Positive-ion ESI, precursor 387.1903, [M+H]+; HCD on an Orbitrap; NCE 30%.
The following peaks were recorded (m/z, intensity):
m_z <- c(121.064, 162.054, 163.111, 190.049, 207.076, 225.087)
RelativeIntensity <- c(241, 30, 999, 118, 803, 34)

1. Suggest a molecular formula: C21H26N2O5
2. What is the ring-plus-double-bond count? 10
3. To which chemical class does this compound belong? Benzoxazinones
4. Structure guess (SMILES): COc1ccc(CC(C)(C)NCC(O)c2cc(O)cc3c2OCC(=O)N3)cc1
5. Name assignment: Olodaterol
